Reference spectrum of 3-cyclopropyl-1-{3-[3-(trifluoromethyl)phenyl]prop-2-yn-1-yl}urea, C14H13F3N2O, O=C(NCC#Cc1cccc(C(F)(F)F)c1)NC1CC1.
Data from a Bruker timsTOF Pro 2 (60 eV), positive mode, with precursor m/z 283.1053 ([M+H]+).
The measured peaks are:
# m [5-30%]
128.0493 [C9H6N+] / 130.0659 / 143.0299 / 151.0367 / 155.0598 [C10H7N2+] / 163.0361 / 164.0438 [C10H6F2+]
# s [above 30% of base peak]
133.0449 [C9H6F+] / 182.0343 [C10H5F3+] / 183.0423 [C10H6F3+]
Ion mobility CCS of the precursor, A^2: 165.9
